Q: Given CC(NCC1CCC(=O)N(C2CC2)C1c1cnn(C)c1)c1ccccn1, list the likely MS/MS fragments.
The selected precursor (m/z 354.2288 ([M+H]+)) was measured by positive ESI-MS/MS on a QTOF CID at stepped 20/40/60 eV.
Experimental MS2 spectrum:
[354.2298 6] <C20H28N5O+>
[297.1715 10] <C17H21N4O+>
[135.0927 100] <C8H11N2+>
[106.0661 93] <C7H8N+>
[78.0350 5] <C5H4N+>
Ion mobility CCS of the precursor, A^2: 184.7
